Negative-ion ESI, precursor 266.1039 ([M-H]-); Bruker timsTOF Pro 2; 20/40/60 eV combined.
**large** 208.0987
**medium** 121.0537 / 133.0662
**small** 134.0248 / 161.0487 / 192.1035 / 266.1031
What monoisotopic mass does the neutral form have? 267.1107
Candidate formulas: C9H13F4N5 (+1.8 ppm), C13H17NO5 (+1.9 ppm), C11H19F2NO2S (+2.7 ppm), C6H15ClFN9 (-4.2 ppm); 14 CHNOPSFCl formulas within 10 ppm
Predicted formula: C13H17NO5
Best-matching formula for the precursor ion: C13H16NO5-
Annotate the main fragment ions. 208.0987 C11H14NO3-, 133.0662 C9H9O-, 121.0537 C7H7NO-
Degrees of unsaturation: 6
Structure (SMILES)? COC(C)C(=O)Nc1ccc(OCC(=O)O)cc1C
